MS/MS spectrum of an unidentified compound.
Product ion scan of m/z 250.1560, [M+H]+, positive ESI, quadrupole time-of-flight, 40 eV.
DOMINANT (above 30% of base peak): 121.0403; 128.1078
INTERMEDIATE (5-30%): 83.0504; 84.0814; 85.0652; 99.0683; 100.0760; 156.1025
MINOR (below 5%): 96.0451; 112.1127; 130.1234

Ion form [M+H]+; neutral M computed as 250.1560 - 1.0073 = 249.1487.
Within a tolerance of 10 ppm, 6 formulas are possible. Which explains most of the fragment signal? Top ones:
C10H20FN3O3 -0.6 ppm, 39%
C11H24NO3P -2.6 ppm, 39%
C13H19N3O2 +4.0 ppm, 91%
best_formula=C13H19N3O2 ppm_error=+4.0 rdbe=6
Diagnostic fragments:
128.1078 C7H14NO+, loss of C6H6N2O
121.0403 C6H5N2O+, loss of C7H15NO
99.0683 C5H9NO+, loss of C8H11N2O
85.0652 C5H9O+, loss of C8H11N3O
83.0504 C5H7O+, loss of C8H13N3O
Rough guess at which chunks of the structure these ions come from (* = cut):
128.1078 *N(CC)CC1CCCO1
121.0403 *C(=O)Nc1ccncc1
99.0683 *N(*)CC1CCCO1
85.0652 *CC1CCCO1
The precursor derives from 3-ethyl-3-[(oxolan-2-yl)methyl]-1-(pyridin-4-yl)urea (C13H19N3O2), SMILES N(C(=O)N(CC)CC1CCCO1)c1ccncc1.
